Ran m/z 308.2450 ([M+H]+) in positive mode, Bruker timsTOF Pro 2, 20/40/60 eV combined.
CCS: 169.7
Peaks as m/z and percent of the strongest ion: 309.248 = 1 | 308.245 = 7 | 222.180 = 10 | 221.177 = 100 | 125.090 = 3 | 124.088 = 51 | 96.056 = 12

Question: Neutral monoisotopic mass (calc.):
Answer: 307.2372
Question: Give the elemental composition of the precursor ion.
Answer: C16H30N5O+
Question: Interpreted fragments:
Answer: 221.177 C12H21N4+, 124.088 C6H10N3+, 96.056 C4H6N3+
Question: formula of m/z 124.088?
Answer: C6H10N3+
Question: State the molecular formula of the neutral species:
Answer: C16H29N5O
Question: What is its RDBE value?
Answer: 5
Question: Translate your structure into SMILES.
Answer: CCn1nc(C)c(CN2CCCC(N3CCOCC3)CC2)n1
